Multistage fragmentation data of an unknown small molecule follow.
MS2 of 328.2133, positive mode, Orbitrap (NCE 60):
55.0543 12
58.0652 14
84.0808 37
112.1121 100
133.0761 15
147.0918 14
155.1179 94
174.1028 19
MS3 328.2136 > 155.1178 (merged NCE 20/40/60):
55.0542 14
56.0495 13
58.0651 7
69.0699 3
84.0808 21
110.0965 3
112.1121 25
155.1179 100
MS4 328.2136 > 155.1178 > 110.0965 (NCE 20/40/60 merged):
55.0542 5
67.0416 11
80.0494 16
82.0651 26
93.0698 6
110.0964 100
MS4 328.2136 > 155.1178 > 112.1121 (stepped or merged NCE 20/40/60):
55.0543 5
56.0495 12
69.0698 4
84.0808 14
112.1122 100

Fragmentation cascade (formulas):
C18H26N5O+ -(C10H11N3)-> C8H15N2O+ -(CH3NO)-> C7H12N+
C18H26N5O+ -(C10H11N3)-> C8H15N2O+ -(CHNO)-> C7H14N+
{"adduct": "[M+H]+", "formula": "C18H25N5O", "smiles": "CCN1CCC(NC(=O)Nc2ccnn2-c2ccccc2C)CC1", "name": "1-(1-ethylpiperidin-4-yl)-3-[1-(2-methylphenyl)-1H-pyrazol-5-yl]urea"}
